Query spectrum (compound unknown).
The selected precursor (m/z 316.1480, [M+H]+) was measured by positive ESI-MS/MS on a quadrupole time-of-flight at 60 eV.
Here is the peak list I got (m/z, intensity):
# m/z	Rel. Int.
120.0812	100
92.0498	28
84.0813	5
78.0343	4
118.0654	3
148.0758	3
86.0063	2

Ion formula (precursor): C17H22N3OS+. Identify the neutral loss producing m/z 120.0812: C9H12N2OS. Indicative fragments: 84.0813 = tetrahydropyridinium (piperidine type). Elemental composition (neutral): C17H21N3OS. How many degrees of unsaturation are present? 9. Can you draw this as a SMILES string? C1CCC(c2nccs2)N(C(=O)CCCc2ccccn2)C1.
